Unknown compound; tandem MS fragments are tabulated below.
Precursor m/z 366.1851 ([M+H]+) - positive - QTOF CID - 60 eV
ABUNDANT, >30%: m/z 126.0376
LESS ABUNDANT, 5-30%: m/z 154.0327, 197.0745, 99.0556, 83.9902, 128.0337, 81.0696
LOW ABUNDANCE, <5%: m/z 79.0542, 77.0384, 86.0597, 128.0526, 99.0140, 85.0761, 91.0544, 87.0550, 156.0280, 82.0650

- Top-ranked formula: C18H27N3O3S
- Deduced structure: CCCc1ncc(C(=O)N2CCN(C(C)=O)C3(CCOCC3)CC2)s1
